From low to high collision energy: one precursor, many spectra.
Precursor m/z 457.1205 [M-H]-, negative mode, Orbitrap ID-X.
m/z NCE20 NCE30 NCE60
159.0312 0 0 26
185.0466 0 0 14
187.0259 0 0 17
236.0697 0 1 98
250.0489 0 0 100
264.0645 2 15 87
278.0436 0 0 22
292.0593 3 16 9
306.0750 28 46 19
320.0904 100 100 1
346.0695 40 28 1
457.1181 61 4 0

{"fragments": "306.0750 C18H12NO4-, 292.0593 C17H10NO4-, 278.0436 C16H8NO4-, 264.0645 C16H10NO3-, 250.0489 C15H8NO3-, 236.0697 C15H10NO2-", "formula": "C26H19FN2O5", "smiles": "O=C(Cn1cc(C(=O)c2ccccc2)c(=O)c2cc3c(cc21)OCCO3)Nc1ccc(F)cc1"}
